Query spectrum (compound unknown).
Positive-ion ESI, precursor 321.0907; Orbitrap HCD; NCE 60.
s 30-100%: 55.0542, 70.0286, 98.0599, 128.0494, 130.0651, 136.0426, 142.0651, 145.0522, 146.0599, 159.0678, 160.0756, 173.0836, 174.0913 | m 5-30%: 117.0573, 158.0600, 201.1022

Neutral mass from [M+H]+: 321.0907 - 1.0073 = 320.0834 Da.
43 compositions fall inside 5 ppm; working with C15H16N2O4S (+1.1 ppm; RDBE 9).
With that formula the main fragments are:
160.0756 C10H10NO+, loss of C5H7NO3S
159.0678 C10H9NO+, loss of C5H8NO3S
130.0651 C9H8N+, loss of C6H9NO4S
98.0599 C5H8NO+, loss of C10H9NO3S
70.0286 C3H4NO+, loss of C12H13NO3S
Bond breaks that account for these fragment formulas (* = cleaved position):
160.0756 *c1cc(OC)nc2ccccc12
159.0678 *c1cc(OC)nc2ccccc12
130.0651 *c1cc(*)c2ccccc2n1
Everything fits C1CN(C(=O)c2cc(OC)nc3ccccc23)CCS1(=O)=O, a C15H16N2O4S molecule.
